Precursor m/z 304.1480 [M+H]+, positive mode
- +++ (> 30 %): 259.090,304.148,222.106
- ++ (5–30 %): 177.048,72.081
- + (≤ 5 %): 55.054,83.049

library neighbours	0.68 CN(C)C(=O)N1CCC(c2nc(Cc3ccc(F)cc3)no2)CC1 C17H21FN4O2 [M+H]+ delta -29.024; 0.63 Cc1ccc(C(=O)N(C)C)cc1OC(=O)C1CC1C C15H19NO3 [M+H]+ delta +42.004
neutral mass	303.1405
formula	C16H21N3OS
precursor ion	C16H22N3OS+
smiles	CN(C)CCN(C(=O)C1CCC1)c1nc2ccccc2s1
instrument	Orbitrap ID-X
collision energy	NCE 20%
